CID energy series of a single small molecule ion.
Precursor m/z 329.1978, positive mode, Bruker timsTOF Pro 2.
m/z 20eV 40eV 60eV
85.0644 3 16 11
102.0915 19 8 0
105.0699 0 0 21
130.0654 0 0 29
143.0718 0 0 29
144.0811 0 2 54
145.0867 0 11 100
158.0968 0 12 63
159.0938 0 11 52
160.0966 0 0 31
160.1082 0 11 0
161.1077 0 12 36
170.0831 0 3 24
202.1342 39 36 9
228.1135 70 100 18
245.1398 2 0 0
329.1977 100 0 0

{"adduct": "[M+H]+", "fragments": "228.1135 C13H14N3O+; 202.1342 C12H16N3+; 170.0831 C11H10N2+; 105.0699 C8H9+; 102.0915 C5H12NO+; 85.0644 C5H9O+", "formula": "C18H24N4O2", "smiles": "c1c(C)cc(C)cc1-n1nc(NC(=O)NCC2CCCO2)cc1C"}
